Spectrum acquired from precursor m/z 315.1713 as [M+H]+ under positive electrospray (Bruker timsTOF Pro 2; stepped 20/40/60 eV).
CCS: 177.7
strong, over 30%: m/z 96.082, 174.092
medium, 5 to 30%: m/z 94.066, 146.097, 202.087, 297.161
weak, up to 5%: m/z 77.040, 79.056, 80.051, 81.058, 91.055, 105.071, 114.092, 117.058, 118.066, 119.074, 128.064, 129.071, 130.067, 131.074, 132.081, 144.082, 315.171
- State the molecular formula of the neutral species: C18H22N2O3
- Please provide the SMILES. O=C(Cc1cccc(N2CCCC2=O)c1)N1CC(O)C2(CC2)C1
